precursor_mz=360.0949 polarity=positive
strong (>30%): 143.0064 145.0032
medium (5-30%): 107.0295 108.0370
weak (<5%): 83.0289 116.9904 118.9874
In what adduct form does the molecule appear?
[M+H]+
Monoisotopic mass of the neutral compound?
359.0871
Neutral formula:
C15H19ClFN3O2S
Fragment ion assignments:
143.0064 C7H5ClF+, 108.0370 C7H5F+, 107.0295 C7H4F+
Structure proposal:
CCN(C)S(=O)(=O)c1c(C)nn(Cc2ccc(Cl)cc2F)c1C
Which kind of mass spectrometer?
Bruker timsTOF Pro 2
Energy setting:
60 eV
CCS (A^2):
179.6
